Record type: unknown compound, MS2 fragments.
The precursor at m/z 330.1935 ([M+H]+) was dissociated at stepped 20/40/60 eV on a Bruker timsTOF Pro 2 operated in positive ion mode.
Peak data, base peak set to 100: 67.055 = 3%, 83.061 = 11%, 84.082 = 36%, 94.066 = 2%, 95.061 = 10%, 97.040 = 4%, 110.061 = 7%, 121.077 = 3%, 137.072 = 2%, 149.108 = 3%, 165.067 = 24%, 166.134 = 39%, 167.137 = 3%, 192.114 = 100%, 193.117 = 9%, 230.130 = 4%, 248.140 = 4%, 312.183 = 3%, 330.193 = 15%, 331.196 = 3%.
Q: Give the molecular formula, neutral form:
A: C17H23N5O2
Q: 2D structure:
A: Cc1cnn(C2CCCN(C(=O)Nc3c(C)noc3C3CC3)C2)c1
